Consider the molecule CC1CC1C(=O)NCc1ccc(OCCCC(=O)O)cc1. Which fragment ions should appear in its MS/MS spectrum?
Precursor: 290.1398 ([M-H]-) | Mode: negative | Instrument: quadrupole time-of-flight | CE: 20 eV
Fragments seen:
204.1017	9	C12H14NO2-
204.0972	51
98.0598	100	C5H8NO-
Ion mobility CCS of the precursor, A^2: 193.4
